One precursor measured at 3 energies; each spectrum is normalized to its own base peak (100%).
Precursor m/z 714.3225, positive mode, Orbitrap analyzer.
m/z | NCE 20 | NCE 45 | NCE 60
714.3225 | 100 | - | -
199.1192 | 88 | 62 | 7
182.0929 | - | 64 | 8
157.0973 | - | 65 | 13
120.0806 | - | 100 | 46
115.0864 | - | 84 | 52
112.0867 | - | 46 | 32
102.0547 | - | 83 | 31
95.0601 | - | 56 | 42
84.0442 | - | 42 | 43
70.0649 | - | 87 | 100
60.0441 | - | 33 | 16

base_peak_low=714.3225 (C32H44N9O10+); base_peak_high=70.0649 (C4H8N+)
{"adduct": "[M+H]+", "fragments": "199.1192 C8H15N4O2+, 182.0929 C8H12N3O2+, 157.0973 C7H13N2O2+, 120.0806 C8H10N+, 115.0864 C5H11N2O+, 112.0867 C5H10N3+, 102.0547 C4H8NO2+, 95.0601 C5H7N2+", "formula": "C32H43N9O10", "name": "RETF", "smiles": "CC(=O)NC(CCCN=C(N)N)C(=O)NC(CCC(=O)O)C(=O)NC(C(=O)NC(Cc1ccccc1)C(=O)Nc1ccc([N+](=O)[O-])cc1)C(C)O"}
